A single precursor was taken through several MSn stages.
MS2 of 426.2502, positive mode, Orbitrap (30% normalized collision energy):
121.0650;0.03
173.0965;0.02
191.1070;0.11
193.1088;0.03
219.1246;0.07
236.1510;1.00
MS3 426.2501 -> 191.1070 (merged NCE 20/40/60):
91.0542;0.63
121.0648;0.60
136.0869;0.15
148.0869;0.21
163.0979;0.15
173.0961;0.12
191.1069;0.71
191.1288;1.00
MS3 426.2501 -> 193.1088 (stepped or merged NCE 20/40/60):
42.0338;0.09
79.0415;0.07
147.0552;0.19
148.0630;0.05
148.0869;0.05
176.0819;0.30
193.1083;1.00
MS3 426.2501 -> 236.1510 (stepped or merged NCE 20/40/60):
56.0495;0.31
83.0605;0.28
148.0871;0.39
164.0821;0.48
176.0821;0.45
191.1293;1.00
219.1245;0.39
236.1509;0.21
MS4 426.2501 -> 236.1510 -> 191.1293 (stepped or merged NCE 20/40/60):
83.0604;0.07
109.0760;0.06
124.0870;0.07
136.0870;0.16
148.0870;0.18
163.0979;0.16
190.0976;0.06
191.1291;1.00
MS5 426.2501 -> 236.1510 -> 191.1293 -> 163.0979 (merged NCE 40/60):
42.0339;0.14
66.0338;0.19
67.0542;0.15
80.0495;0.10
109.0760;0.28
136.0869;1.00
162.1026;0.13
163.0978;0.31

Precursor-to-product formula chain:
C23H32N5O3+ -(C11H17N5O)-> C12H15O2+
C23H32N5O3+ -(C14H19NO2)-> C9H13N4O+
C23H32N5O3+ -(C12H14O2)-> C11H18N5O+ -(CH3NO)-> C10H15N4+ -(C2H4)-> C8H11N4+
{"adduct": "[M+H]+", "formula": "C23H31N5O3", "smiles": "COc1ccccc1CC(C)CC(=O)N1CCN(c2nnc(C)c(C)c2C(N)=O)CC1"}
